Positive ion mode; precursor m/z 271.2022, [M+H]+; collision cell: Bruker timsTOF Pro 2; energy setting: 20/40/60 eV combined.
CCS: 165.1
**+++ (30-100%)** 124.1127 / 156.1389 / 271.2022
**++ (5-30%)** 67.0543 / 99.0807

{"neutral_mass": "270.1943", "fragments": "156.1389 C9H18NO+; 124.1127 C8H14N+; 99.0807 C6H11O+; 67.0543 C5H7+", "formula": "C14H26N2O3", "rdbe": "3", "smiles": "C1(NC(CC)C(=O)N2CCOCC2)CCCC1OC"}
